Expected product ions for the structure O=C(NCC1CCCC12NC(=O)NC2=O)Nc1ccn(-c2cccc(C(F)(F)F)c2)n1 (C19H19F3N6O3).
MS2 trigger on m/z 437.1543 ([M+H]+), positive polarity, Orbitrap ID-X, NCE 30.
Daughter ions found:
228.0741:100[C10H9F3N3+] 254.0535:7[C11H7F3N3O+] 139.0863:7[C7H11N2O+] 184.1078:3[C8H14N3O2+]
